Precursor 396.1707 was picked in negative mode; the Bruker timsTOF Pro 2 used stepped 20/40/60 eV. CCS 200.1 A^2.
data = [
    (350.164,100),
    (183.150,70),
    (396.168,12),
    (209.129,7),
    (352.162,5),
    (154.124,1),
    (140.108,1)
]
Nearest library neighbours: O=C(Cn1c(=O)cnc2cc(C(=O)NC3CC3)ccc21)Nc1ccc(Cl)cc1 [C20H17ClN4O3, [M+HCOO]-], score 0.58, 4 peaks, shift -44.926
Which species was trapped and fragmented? [M+HCOO]-
Neutral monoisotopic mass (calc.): 351.1714
Identify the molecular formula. C18H26ClN3O2
Peak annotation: 350.164 C18H25ClN3O2-; 209.129 C11H17N2O2-; 183.150 C10H19N2O-
What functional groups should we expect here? amide, urea, benzene ring, aryl chloride
Structure, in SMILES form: O=C(CC1CCCCC1)NCCNC(=O)NCc1ccc(Cl)cc1
What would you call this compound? N-[2-({[(4-chlorophenyl)methyl]carbamoyl}amino)ethyl]-2-cyclohexylacetamide
